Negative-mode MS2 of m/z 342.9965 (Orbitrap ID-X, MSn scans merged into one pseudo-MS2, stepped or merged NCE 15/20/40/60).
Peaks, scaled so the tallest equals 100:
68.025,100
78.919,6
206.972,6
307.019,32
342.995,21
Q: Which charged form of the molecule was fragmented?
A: [M+Cl]-
Q: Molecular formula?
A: C12H13BrN4O
Q: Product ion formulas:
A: 307.019 C12H12BrN4O-; 78.919 Br-; 68.025 C2H2N3-
Q: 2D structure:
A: CC(CNC(=O)c1cccc(Br)c1)n1cncn1
Q: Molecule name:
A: 3-Bromo-N-(2-[1,2,4]triazol-1-yl-propyl)-benzamide
